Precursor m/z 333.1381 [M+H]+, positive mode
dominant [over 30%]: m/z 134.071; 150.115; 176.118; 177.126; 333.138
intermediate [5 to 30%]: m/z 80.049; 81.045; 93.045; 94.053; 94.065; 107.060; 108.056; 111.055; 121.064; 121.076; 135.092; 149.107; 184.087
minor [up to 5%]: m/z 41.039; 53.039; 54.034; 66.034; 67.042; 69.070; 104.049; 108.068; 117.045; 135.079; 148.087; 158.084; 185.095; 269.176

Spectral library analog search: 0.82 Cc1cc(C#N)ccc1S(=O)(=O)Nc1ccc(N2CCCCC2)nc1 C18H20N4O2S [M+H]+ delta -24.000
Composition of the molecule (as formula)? C16H20N4O2S
Can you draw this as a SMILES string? Cc1ccc(S(=O)(=O)Nc2ccc(N3CCCCC3)nc2)cn1
Instrument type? Orbitrap ID-X, MSn scans merged into one pseudo-MS2
Energy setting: merged NCE 20/30/40/45/60
